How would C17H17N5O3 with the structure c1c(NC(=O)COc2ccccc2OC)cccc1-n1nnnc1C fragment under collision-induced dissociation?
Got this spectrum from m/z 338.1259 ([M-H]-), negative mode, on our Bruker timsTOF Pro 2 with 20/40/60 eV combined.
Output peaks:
strong (>30%): 338.126 [C17H16N5O3-] 108.022 280.121 [C15H14N5O-] 145.064 123.045 [C7H7O2-]
medium (5-30%): 175.062 237.093 252.114 172.051 156.056 222.073 186.067
Collision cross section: 182.2
